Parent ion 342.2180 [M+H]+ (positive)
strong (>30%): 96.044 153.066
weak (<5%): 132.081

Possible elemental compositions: C20H27N3O2 (+1.2 ppm), C17H28FN3O3 (-2.2 ppm), C15H27F4N3O (+5.0 ppm), C16H33ClFNO3 (-7.6 ppm), C16H23N9 (+9.0 ppm); 28 CHNOPSFCl formulas within 10 ppm. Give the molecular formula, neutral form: C20H27N3O2. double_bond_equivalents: 9. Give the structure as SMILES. Cn1cc(CN2CCC(C)(C)C(c3ccccc3)C2)c(=O)n(C)c1=O. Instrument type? Bruker timsTOF Pro 2. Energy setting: 40 eV. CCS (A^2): 186.4.
